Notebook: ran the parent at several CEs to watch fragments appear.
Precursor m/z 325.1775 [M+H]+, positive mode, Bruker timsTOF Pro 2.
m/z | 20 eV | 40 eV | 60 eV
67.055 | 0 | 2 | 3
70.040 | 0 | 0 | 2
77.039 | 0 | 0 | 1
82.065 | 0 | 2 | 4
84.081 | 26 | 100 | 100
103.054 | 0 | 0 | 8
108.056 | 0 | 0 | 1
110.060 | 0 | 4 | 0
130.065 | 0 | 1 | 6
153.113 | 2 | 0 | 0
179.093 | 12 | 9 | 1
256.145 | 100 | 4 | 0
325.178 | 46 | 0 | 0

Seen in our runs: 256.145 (C15H18N3O+) tops the low-energy scan, 84.081 (C5H10N+) tops the high-energy scan.
Deduce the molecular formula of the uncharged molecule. C17H20N6O. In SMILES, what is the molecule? c1cc(C#N)cc(CCNC(=O)N2CCCC(n3cncn3)C2)c1.
